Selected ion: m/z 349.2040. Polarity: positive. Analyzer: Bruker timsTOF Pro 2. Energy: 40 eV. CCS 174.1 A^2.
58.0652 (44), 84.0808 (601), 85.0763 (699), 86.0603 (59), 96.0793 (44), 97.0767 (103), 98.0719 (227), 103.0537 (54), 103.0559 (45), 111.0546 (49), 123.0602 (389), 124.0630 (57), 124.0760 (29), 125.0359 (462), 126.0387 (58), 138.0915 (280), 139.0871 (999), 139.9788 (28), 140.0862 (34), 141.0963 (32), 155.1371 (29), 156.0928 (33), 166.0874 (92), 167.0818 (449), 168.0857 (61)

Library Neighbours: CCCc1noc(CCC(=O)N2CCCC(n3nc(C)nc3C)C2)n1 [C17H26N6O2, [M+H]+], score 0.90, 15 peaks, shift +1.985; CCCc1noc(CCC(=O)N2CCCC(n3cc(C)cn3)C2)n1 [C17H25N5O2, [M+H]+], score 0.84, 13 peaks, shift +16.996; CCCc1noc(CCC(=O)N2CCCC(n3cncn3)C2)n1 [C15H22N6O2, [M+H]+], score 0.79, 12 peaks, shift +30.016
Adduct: [M+H]+
Neutral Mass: 348.1962
Formula: C18H25FN4O2
Fragments: 167.0818 C8H11N2O2+; 139.0871 C7H11N2O+; 123.0602 C8H8F+; 98.0719 C4H8N3+; 97.0767 C5H9N2+; 86.0603 C4H8NO+; 85.0763 C4H9N2+; 84.0808 C5H10N+
Groups: amide; tertiary amine; benzene ring; aryl fluoride
Smiles: Fc1ccc(C(C)CC(=O)NC(C)(C)c2noc(CN(C)C)n2)cc1
